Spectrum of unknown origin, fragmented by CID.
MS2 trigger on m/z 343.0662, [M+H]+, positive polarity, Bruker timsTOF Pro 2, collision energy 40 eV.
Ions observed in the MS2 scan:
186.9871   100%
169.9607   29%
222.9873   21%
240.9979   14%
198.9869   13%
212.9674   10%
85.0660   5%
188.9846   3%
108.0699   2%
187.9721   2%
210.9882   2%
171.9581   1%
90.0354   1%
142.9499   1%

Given [M+H]+, one obtains M = 343.0662 - 1.0073 = 342.0589 Da.
The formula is C14H19BrN2O3 (+3.0 ppm, RDBE 6).
Interpreting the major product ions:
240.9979 C9H10BrN2O+, loss of C5H10O2
222.9873 C9H8BrN2+, loss of C5H12O3
212.9674 C7H6BrN2O+, loss of C7H14O2
198.9869 C7H8BrN2+, loss of C7H12O3
186.9871 C6H8BrN2+, loss of C8H12O3
169.9607 C6H5BrN+, loss of C8H15NO3
85.0660 C5H9O+, loss of C9H11BrN2O2
Assigned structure Cc1cc(NC(=O)CCOCC2CCCO2)ncc1Br; molecular formula C14H19BrN2O3.
